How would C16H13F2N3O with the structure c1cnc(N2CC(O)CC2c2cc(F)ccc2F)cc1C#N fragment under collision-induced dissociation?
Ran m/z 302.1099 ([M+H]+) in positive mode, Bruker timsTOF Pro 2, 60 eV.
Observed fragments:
164.044 26 C10H6F2+
156.057 60
145.045 9
144.056 24
133.053 12 C8H7NO+
132.057 13
127.036 9 C7H5F2+
125.039 8
117.045 8 C7H5N2+
105.046 13
103.030 100
76.020 16
CCS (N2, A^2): 168.0
